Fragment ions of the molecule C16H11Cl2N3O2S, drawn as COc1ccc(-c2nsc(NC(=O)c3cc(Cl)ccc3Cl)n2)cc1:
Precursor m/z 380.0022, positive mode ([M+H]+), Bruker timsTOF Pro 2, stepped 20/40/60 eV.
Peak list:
108.985|0.06
134.061|0.03
144.961|0.32
172.957|1.00
246.950|0.05
380.004|0.95
CCS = 185.2
